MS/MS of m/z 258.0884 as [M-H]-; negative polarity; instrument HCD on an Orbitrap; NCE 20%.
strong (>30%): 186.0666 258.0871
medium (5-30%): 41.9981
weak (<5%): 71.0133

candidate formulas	C13H13N3O3 (-0.1 ppm), C11H15F2N3S (+0.8 ppm), C8H16F3N3OS (-3.6 ppm), C7H19Cl2N5O (-3.8 ppm), C10H14FN3O4 (-4.5 ppm); 11 CHNOPSFCl formulas within 5 ppm
formula	C13H13N3O3
precursor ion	C13H12N3O3-
fragments	186.0666 C10H8N3O-; 71.0133 C3H3O2-; 41.9981 CNO-
smiles	c1ccc(C(=O)NCCC(=O)O)cc1-n1ccnc1
